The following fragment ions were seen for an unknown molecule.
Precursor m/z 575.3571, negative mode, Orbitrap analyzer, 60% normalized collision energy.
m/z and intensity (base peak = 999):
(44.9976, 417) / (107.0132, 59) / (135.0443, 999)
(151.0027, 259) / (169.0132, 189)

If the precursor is [M+HCOO]-, then M = 575.3571 - 44.9982 = 530.3589 Da.
Candidates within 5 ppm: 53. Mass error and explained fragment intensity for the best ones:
C30H49F3O4 +1.1 ppm, 100%
C28H46N6O4 +1.6 ppm, 100%
C33H48F2O3 +3.3 ppm, 100%
C32H50O6 -3.5 ppm, 100%
Candidate C32H50O6 preferred (-3.5 ppm, RDBE 8); candidates such as C30H49F3O4 achieve the same coverage only with more heteroatom kinds.
Reading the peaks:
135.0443 C8H7O2-, loss of C25H44O6
107.0132 C6H3O2-, loss of C27H48O6
44.9976 CHO2-, loss of C32H50O6
This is Alisol F 24-acetate (C32H50O6): CC(=O)OC(C1CC(C)C2=C3CC(O)C4C5(C)CCC(=O)C(C)(C)C5CCC4(C)C3(C)CC2O1)C(C)(C)O
No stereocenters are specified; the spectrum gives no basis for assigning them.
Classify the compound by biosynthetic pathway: Terpenoids > Triterpenoids
It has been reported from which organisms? Phellodendron amurense
